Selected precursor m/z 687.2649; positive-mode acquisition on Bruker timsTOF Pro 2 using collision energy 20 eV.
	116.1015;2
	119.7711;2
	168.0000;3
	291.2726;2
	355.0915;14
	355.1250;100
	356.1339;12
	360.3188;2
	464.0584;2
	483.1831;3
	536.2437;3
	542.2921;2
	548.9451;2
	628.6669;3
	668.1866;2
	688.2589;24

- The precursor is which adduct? [2M+Na]+
- Anyone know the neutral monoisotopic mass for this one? 332.1372
- What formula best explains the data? C17H20N2O5
- rdbe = 9
